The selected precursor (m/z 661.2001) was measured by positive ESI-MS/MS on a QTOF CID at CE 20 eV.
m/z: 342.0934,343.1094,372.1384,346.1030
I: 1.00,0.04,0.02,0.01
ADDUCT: [2M+Na]+
FORMULA: C15H12F3N5
